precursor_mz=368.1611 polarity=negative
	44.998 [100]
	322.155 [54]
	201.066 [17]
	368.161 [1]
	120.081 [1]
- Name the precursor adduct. [M+HCOO]-
- Neutral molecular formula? C19H21N3O2
- Groups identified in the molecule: lactam, urea, benzene ring
- Putative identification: 1-(3,5-DIMETHYLPHENYL)-3-(2-OXO-1-PHENYLPYRROLIDIN-3-YL)UREA
- Give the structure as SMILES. Cc1cc(C)cc(NC(=O)NC2CCN(c3ccccc3)C2=O)c1
- Instrument: Orbitrap ID-X
- Collision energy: NCE 15%
